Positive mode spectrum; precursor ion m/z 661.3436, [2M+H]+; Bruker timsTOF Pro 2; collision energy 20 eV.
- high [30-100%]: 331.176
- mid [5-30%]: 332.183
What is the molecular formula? C17H22N4O3. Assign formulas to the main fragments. 331.176 C17H23N4O3+.
